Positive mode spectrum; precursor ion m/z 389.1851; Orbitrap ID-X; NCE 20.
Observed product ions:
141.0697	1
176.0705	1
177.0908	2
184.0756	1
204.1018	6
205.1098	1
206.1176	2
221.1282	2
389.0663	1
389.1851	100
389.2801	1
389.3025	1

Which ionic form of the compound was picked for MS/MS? [M+H]+. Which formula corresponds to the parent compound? C24H24N2O3. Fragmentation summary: 204.1018 C12H14NO2+. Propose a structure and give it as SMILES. COc1cc2c(cc1OC)C(=NNC(=O)Cc1cccc3ccccc13)CCC2.
